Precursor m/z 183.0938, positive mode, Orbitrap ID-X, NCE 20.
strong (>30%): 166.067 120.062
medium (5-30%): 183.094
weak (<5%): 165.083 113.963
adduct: [M+H]+
formula: C6H12F2N2O2
fragments: 166.067 C6H10F2NO2+, 165.083 C6H11F2N2O+, 120.062 C5H8F2N+
class: Carboxylic acids and derivatives / Amino acids, peptides, and analogues
name: Eflornithine
smiles: NCCCC(N)(C(=O)O)C(F)F
